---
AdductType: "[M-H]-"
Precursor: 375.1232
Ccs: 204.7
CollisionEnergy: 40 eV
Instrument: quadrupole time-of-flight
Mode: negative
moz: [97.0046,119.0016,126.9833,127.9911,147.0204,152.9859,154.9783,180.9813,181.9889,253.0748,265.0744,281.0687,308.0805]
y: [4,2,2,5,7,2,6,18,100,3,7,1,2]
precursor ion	C18H20ClN4O3-
fragments	265.0744 C13H14ClN2O2-, 181.9889 C7H3ClN2O2-, 180.9813 C7H2ClN2O2-
formula	C18H21ClN4O3
smiles	O=C(NCc1nc(C2CC2)no1)c1cnc(OC2CCCCC2)c(Cl)c1
name	5-chloro-6-(cyclohexyloxy)-N-[(3-cyclopropyl-1,2,4-oxadiazol-5-yl)methyl]pyridine-3-carboxamide
